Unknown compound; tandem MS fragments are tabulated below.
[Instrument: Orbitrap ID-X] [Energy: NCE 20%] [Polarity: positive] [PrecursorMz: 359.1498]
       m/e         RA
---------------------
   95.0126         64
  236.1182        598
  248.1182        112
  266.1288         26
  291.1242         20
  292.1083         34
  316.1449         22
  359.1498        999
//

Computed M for [M+H]+: 359.1498 - 1.0073 = 358.1425
Accurate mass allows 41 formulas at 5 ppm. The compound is C21H18N4O2 (-1.3 ppm, 15 rings plus double bonds).
Diagnostic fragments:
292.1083 C17H14N3O2+, loss of C4H5N
248.1182 C16H14N3+, loss of C5H5NO2
236.1182 C15H14N3+, loss of C6H5NO2
95.0126 C5H3O2+, loss of C16H16N4
Identified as Cc1ccccc1-n1nc2c(c1-n1cccc1)CN(C(=O)c1ccco1)C2 (molecular formula C21H18N4O2).
